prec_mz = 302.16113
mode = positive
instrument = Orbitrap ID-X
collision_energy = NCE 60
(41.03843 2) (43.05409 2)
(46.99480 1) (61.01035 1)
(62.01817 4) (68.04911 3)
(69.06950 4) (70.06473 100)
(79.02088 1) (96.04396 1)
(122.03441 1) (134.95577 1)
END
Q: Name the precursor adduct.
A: [M+H]+
Q: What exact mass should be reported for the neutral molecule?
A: 301.1539
Q: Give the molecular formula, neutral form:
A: C15H19N5O2
Q: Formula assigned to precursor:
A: C15H20N5O2+
Q: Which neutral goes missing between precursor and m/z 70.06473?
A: C11H12N4O2
Q: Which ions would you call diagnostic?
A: 70.06473 = pyrrolinium (proline/pyrrolidine immonium)
Q: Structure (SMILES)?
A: C1CCCC1NC(=O)N1CCC(Oc2nccnc2C#N)C1
